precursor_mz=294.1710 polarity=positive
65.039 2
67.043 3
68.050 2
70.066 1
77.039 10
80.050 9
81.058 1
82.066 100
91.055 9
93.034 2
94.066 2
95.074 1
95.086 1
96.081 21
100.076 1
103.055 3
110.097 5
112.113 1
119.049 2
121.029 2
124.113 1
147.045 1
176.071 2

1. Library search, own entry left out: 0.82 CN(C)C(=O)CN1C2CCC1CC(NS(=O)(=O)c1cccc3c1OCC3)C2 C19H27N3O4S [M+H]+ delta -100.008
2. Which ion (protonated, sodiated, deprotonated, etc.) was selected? [M+H]+
3. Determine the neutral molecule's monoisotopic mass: 293.1627
4. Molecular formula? C16H23NO4
5. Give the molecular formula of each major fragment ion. 96.081 C6H10N+; 91.055 C7H7+; 82.066 C5H8N+; 80.050 C5H6N+; 77.039 C6H5+
6. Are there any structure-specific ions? 77.039 = phenyl
7. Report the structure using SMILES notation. CCC1(O)CCN(CCOc2cccc(C(=O)O)c2)CC1
8. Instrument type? Bruker timsTOF Pro 2
9. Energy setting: 60 eV
10. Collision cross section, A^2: 172.8
